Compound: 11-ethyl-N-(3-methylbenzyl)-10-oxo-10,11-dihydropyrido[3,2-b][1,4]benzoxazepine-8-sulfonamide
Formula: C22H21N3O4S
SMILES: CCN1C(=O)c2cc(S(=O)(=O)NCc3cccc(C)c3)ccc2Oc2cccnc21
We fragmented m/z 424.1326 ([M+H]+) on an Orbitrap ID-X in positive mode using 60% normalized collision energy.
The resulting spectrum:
79.0541 7 C6H7+
103.0541 3 C8H7+
105.0698 100 C8H9+
196.0633 3
197.0474 4 C12H7NO2+
211.0507 8 C12H7N2O2+
211.0872 4 C13H11N2O+
212.0585 7 C12H8N2O2+
213.0663 4 C12H9N2O2+
229.0614 3
239.0820 4 C14H11N2O2+
259.0181 3
